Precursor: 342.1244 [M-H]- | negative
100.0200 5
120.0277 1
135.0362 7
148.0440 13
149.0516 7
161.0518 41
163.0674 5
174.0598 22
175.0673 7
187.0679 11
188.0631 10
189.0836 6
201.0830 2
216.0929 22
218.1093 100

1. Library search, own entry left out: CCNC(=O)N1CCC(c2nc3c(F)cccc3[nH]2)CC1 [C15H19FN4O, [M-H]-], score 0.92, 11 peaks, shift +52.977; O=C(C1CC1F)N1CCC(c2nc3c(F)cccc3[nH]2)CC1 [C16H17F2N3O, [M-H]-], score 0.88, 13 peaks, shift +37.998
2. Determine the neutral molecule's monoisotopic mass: 343.1308
3. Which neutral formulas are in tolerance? C11H23FN3O6P (+2.4 ppm), C16H17F4N3O (+2.6 ppm), C14H22N3O5P (+5.7 ppm), C11H24ClFN5O2P (-6.8 ppm), C10H23Cl2N7O2 (+7.7 ppm); 57 CHNOPSFCl formulas within 10 ppm
4. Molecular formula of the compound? C16H17F4N3O
5. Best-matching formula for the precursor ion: C16H16F4N3O-
6. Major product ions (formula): 218.1093 C12H13FN3-; 216.0929 C12H11FN3-; 188.0631 C10H7FN3-; 187.0679 C11H8FN2-; 174.0598 C10H7FN2-; 161.0518 C9H6FN2-; 149.0516 C8H6FN2-; 148.0440 C8H5FN2-
7. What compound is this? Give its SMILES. O=C(CCC(F)(F)F)N1CCC(c2nc3c(F)cccc3[nH]2)CC1
8. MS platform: Bruker timsTOF Pro 2
9. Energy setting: 60 eV
10. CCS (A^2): 188.4
